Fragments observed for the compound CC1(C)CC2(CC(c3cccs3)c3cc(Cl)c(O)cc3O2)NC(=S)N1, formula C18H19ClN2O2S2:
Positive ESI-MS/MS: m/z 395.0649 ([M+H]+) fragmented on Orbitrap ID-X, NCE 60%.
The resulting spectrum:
- 58.0647,13
- 79.0537,11
- 81.0694,18
- 97.0102,22
- 100.0210,22
- 125.0416,6
- 151.0573,5
- 157.0045,11
- 181.0046,7
- 204.0235,12
- 235.0517,15
- 238.9925,100
